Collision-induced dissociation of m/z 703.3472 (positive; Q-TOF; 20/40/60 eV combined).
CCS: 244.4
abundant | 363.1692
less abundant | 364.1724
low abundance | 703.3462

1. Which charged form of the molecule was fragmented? [2M+Na]+
2. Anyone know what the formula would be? C20H24N2O3
